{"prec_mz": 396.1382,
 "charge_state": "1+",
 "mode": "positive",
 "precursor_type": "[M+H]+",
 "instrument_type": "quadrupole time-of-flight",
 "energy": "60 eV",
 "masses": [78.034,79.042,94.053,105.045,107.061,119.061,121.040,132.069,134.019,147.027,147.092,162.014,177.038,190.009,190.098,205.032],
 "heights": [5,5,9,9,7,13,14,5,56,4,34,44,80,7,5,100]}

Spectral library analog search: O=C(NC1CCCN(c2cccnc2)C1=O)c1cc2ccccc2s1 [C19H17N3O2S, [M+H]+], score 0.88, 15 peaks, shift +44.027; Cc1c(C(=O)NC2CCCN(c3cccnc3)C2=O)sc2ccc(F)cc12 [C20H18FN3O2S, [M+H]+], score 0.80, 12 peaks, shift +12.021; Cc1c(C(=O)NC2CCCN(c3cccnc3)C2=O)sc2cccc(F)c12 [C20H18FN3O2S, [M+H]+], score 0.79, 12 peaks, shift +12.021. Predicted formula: C21H21N3O3S. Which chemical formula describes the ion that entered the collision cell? C21H22N3O3S+. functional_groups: amide, lactam, methoxy, benzene ring, pyridine, thiophene. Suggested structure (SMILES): COc1ccc2sc(C(=O)NC3CCCN(c4cccnc4)C3=O)c(C)c2c1. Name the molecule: 5-methoxy-3-methyl-N-[2-oxo-1-(pyridin-3-yl)piperidin-3-yl]-1-benzothiophene-2-carboxamide.
